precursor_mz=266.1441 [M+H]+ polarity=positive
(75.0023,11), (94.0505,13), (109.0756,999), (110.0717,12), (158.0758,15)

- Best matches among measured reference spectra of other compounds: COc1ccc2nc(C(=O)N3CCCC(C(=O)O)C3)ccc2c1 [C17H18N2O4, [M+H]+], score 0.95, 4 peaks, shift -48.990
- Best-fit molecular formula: C12H19N5S
- Rings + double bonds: 6
- Compound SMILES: CCCCc1nnc(NCc2cnn(C)c2C)s1
- MS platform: Bruker timsTOF Pro 2
- Collision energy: 40 eV
- Collision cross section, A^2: 164.3
